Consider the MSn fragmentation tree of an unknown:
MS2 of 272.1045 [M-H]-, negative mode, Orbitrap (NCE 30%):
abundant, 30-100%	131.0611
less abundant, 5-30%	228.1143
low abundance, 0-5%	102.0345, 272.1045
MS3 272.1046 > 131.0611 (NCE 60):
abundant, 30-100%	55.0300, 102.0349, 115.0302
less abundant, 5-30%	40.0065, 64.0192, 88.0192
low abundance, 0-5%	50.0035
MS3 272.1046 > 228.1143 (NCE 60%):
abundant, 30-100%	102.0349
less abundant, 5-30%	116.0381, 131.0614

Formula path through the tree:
C14H14N3O3- -(C6H7NO3)-> C8H7N2-
C14H14N3O3- -(CO2)-> C13H14N3O-
1. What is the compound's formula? C14H15N3O3
2. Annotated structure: Cn1nc(C(=O)N2CCC(C(=O)O)C2)c2ccccc21
